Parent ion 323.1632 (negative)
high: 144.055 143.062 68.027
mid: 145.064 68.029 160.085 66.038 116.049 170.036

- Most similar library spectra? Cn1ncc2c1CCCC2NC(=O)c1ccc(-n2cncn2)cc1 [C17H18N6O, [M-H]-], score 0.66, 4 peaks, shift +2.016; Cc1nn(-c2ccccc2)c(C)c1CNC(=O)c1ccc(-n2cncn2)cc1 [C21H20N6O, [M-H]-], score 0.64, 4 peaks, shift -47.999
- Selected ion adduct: [M-H]-
- Give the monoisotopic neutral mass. 324.1699
- Predicted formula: C17H20N6O
- Main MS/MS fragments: 160.085 C9H10N3-; 144.055 C8H6N3-; 116.049 C8H6N-
- Which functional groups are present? urea, benzene ring
- Deduced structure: c1c(C(C)NC(=O)NCCn2cccc2)cccc1-n1cncn1
- Record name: 3-[2-(1H-pyrrol-1-yl)ethyl]-1-{1-[3-(1H-1,2,4-triazol-1-yl)phenyl]ethyl}urea
- Instrument: Bruker timsTOF Pro 2
- Collision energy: 60 eV
- Collision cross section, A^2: 182.4
